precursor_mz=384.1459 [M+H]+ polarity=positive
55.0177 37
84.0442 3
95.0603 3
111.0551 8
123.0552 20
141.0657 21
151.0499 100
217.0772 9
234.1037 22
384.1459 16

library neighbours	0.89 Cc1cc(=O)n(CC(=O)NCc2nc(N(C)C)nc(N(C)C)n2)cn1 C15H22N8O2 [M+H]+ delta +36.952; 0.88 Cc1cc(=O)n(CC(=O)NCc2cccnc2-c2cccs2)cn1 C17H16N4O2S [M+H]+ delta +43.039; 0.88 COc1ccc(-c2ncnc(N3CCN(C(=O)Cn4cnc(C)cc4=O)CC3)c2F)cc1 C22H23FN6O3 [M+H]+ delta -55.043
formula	C19H18FN5O3
precursor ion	C19H19FN5O3+
fragments	234.1037 C12H13FN3O+; 217.0772 C12H10FN2O+; 151.0499 C7H7N2O2+; 123.0552 C6H7N2O+; 111.0551 C5H7N2O+; 84.0442 C4H6NO+; 55.0177 C3H3O+
groups	amide, benzene ring, pyrimidine, aryl fluoride
smiles	Cc1cc(=O)n(CC(=O)NCCn2nc(-c3ccc(F)cc3)ccc2=O)cn1
instrument	Orbitrap ID-X
collision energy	merged NCE 15/20/30/60
